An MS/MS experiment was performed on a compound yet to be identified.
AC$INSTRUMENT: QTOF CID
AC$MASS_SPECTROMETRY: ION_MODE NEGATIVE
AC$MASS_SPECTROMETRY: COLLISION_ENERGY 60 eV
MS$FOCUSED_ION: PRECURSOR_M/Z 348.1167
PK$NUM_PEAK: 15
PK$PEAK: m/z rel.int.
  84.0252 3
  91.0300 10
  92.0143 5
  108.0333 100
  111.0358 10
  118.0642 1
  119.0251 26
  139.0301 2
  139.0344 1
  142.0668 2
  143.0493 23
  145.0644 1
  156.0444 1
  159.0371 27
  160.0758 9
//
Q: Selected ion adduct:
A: [M-H]-
Q: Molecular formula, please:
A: C17H17F2N3O3
Q: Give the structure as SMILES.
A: O=C(Nc1ccc(OC(F)F)nc1)NC1c2ccccc2CCC1O
